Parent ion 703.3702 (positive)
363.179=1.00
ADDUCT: [2M+Na]+
FORMULA: C19H24N4O2
FRAGMENTS: 363.179 C19H24N4NaO2+
INSTRUMENT: Bruker timsTOF Pro 2
COLLISION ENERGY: 40 eV
CCS: 279.6
